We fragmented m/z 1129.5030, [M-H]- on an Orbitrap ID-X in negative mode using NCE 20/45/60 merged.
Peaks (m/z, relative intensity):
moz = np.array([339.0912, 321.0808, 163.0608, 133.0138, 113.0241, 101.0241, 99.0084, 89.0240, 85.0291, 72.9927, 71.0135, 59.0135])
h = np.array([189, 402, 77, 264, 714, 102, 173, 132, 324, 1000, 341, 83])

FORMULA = C54H82O25
SMILES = OC1C(O)C(C(=O)O)OC(OC2CCC3(C)C(CCC4(C)C3CC=C3C5CC(C)(C(=O)O)CCC5(C)CCC34C)C2(C)C)C1OC1OC(C(=O)O)C(O)C(O)C1OC1OC(C(=O)O)C(O)C(O)C1OC1OC(C)C(O)C(O)C1O
